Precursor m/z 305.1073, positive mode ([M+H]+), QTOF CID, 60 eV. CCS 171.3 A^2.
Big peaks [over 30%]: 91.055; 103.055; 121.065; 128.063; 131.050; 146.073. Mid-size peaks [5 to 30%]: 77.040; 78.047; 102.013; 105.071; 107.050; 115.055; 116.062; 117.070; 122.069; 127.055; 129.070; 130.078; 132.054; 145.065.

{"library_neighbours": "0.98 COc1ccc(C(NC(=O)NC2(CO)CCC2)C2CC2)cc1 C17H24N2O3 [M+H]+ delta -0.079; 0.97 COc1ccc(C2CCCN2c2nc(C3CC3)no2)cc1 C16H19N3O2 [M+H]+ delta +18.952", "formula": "C14H16N4O2S", "fragments": "145.065 C10H9O+, 131.050 C9H7O+, 129.070 C10H9+, 128.063 C10H8+, 121.065 C8H9O+, 103.055 C8H7+, 91.055 C7H7+, 77.040 C6H5+", "smiles": "COc1ccc(C(NC(=O)Nc2cnns2)C2CC2)cc1"}
